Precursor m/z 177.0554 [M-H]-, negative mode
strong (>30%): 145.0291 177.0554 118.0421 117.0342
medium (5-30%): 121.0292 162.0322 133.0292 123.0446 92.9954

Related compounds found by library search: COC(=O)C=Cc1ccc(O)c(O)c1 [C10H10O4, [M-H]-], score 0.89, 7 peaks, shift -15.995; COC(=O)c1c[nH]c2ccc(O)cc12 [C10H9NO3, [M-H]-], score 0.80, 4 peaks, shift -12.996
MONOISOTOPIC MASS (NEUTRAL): 178.0630
So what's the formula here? C10H10O3
Is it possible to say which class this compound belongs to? Cinnamic acids and derivatives / Hydroxycinnamic acids and derivatives
Pathway/superclass/class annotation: Shikimates and Phenylpropanoids > Phenylpropanoids (C6-C3) > Cinnamic acids and derivatives
In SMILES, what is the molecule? COC(=O)C=Cc1ccc(O)cc1
Which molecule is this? Methyl 4-hydroxycinnamate
What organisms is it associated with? Plumeria obtusa, Phellodendron chinense, Phellodendron amurense, Hornstedtia reticulata and others
Which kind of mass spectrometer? Orbitrap ID-X
Which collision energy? 30% (normalized)
